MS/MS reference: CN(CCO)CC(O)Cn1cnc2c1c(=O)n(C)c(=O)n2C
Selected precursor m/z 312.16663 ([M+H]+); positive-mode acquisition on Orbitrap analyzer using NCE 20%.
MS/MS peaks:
58.06515 25 C3H8N+
88.07568 38 C4H10NO+
114.09135 339 C6H12NO+
132.10190 561 C6H14NO2+
198.08743 25
219.08797 109 C10H11N4O2+
237.09854 230 C10H13N4O3+
294.15646 53 C13H20N5O3+
312.16684 999 C13H22N5O4+
